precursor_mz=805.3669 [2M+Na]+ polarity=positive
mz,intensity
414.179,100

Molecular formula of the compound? C23H25N3O3. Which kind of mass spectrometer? Bruker timsTOF Pro 2. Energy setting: stepped 20/40/60 eV. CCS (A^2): 283.5.
